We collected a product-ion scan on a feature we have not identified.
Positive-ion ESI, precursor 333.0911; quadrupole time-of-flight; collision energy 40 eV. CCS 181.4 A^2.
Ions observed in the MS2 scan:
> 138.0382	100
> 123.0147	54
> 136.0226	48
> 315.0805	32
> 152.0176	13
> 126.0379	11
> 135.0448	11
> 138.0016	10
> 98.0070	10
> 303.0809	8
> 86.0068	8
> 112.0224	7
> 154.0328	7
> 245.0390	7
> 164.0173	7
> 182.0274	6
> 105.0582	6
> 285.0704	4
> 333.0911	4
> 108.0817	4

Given [M+H]+, one obtains M = 333.0911 - 1.0073 = 332.0838 Da.
Mass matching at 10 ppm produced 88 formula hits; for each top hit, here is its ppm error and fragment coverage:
C9H16N8O2S2 +0.2 ppm, 100%
C13H17FN2O5S -1.2 ppm, 98%
C16H16N2O4S +2.2 ppm, 100%
C14H18F2N2OS2 +2.9 ppm, 92%
Fragment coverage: C16H16N2O4S equals C9H16N8O2S2. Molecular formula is C16H16N2O4S (+2.2 ppm, RDBE 10).
Can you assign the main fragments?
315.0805 C16H15N2O3S+, loss of water (H2O)
152.0176 C7H6NOS+, loss of C9H11NO3
138.0382 C7H8NS+, loss of C9H9NO4
138.0016 C6H4NOS+, loss of C10H13NO3
136.0226 C7H6NS+, loss of C9H11NO4
135.0448 C8H7O2+, loss of C8H10N2O2S
126.0379 C6H8NS+, loss of C10H9NO4
123.0147 C6H5NS+, loss of C10H12NO4
98.0070 C4H4NS+, loss of C12H13NO4
Fragmentation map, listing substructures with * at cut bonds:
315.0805 *C(=O)c1ccc(NC(=O)c2cnc(C3CCCO3)s2)cc1C
152.0176 *c1cnc(C2CCCO2)s1
135.0448 *c1ccc(C(=O)O)c(C)c1
Structure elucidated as Cc1cc(NC(=O)c2cnc(C3CCCO3)s2)ccc1C(=O)O; its formula is C16H16N2O4S.
WARNING: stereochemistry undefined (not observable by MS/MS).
